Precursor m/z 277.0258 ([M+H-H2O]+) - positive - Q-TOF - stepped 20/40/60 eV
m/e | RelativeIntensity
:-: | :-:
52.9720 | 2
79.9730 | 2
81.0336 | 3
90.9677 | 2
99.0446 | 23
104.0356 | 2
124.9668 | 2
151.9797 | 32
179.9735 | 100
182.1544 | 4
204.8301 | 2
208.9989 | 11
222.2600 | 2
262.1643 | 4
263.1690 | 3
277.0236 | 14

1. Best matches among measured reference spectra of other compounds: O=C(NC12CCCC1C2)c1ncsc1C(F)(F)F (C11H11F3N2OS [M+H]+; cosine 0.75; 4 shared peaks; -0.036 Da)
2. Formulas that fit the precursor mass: C10H9F3N2O3S (+1.7 ppm), C15H12ClFOS (+3.2 ppm), C7H17Cl2N2O4P (-4.1 ppm), C15H15ClS2 (-4.4 ppm); 74 CHNOPSFCl formulas within 10 ppm
3. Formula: C10H9F3N2O3S
4. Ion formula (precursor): C10H8F3N2O2S+
5. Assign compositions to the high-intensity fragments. 208.9989 C6H4F3N2OS+, 179.9735 C5HF3NOS+, 99.0446 C5H7O2+
6. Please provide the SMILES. O=C(NCC1(C(=O)O)CC1)c1ncsc1C(F)(F)F
